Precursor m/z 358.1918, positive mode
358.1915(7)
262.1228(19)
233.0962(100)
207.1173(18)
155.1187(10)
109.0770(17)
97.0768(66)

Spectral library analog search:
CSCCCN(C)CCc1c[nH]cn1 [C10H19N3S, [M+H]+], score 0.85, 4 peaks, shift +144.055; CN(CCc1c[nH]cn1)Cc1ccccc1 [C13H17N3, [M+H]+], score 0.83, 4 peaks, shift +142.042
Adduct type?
[M+H]+
Candidate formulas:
C13H21F2N9O (+2.3 ppm), C15H27N5O3S (+3.0 ppm), C11H27N5O8 (-4.0 ppm), C15H27F4N3S (-4.6 ppm), C12H29ClFN7S (-9.1 ppm); 45 CHNOPSFCl formulas within 10 ppm
What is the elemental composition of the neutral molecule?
C15H27N5O3S
Structure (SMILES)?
Cc1c(CNC(=O)N2CCCCC2CCNS(C)(=O)=O)cnn1C
Instrument:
Bruker timsTOF Pro 2
Which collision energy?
20 eV
